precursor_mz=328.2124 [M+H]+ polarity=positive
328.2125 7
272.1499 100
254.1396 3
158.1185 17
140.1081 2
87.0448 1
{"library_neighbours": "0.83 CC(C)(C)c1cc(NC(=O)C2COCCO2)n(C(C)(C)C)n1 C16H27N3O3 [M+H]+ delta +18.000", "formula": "C17H29NO5", "smiles": "O1CCOCC1C(=O)N1C(C)CCC(C(=O)OC(C)(C)C)C1C", "name": "rac-tert-butyl (2R,3R,6S)-1-(1,4-dioxane-2-carbonyl)-2,6-dimethylpiperidine-3-carboxylate", "instrument": "Bruker timsTOF Pro 2", "collision_energy": "20 eV", "ccs": "178.8"}
